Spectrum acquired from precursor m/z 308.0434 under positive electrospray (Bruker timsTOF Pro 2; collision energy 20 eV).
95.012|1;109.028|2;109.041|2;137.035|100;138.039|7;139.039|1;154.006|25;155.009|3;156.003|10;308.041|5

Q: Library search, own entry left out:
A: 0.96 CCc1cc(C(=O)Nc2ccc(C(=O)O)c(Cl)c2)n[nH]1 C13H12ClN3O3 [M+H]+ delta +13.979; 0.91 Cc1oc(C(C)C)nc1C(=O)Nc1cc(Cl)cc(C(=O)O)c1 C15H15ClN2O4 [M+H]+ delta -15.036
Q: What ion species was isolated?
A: [M+H]+
Q: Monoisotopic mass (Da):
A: 307.0360
Q: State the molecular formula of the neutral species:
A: C13H10ClN3O4
Q: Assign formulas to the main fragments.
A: 154.006 C7H5ClNO+; 137.035 C6H5N2O2+
Q: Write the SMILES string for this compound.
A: Cn1nc(C(=O)Nc2cc(Cl)cc(C(=O)O)c2)ccc1=O
